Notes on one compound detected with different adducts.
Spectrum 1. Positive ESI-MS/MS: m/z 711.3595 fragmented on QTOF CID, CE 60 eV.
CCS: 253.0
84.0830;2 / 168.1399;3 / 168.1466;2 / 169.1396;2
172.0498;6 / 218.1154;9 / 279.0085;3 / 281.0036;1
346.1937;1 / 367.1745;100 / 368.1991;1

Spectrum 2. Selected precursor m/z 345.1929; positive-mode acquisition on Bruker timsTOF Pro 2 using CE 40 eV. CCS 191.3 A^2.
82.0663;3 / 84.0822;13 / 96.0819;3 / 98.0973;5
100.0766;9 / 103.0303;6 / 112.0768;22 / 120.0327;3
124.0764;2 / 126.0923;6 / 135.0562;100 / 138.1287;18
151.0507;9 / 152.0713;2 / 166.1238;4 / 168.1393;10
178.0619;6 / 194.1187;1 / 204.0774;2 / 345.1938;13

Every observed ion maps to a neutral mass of 344.1851 from 711.3595 as [2M+Na]+; 344.1856 from 345.1929 as [M+H]+.
{"formula": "C18H24N4O3", "fragments": "from the [2M+Na]+ precursor, 367.1745 C18H24N4NaO3+; 172.0498 C9H6N3O+; 168.1399 C10H18NO+", "smiles": "COc1cc(-c2noc(C(CC(C)C)N3CCCCC3=O)n2)ccn1"}
